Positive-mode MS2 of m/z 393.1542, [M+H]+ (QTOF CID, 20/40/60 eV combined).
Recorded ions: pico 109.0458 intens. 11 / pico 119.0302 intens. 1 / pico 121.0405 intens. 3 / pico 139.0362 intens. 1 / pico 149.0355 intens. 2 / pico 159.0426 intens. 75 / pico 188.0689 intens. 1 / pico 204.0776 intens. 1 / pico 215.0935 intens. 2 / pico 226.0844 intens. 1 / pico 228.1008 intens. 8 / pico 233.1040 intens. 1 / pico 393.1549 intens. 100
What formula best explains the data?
C19H19F3N4O2
Assign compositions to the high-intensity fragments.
159.0426 C8H6F3+
Molecular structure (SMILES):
N1(Cc2ccc(C(F)(F)F)cc2)CCC(NC(=O)c2ccc(C(N)=O)cn2)C1
